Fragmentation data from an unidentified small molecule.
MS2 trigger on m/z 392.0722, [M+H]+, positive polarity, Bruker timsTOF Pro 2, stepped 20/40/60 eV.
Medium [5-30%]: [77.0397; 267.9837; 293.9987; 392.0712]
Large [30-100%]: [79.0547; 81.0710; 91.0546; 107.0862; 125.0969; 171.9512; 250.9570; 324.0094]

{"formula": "C16H18BrN5O2", "rdbe": "10", "smiles": "O=C(NC1CCOC(C2CC2)C1)c1ccc(-n2cc(Br)cn2)nn1"}
